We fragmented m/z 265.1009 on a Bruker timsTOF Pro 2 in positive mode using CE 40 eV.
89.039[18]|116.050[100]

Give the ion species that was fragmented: [M+H]+. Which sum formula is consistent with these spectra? C13H16N2O2S. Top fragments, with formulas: 116.050 C8H6N+; 89.039 C7H5+. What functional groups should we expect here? sulfone; tertiary amine; nitrile; benzene ring. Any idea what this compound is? 4-[(1,1-dioxo-1lambda6,4-thiazepan-4-yl)methyl]benzonitrile. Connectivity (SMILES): N#Cc1ccc(CN2CCCS(=O)(=O)CC2)cc1.
